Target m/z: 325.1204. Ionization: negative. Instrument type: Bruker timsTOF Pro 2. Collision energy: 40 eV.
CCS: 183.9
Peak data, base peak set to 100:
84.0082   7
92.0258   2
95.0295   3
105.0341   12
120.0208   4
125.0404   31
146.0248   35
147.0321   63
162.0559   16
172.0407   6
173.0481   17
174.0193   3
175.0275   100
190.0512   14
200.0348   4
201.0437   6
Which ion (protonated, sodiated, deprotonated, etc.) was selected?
[M-H]-
State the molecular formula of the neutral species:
C15H19FN2O5
Give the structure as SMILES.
COc1ccc(C(=O)N2CC(O)C(N(C)CC(=O)O)C2)c(F)c1
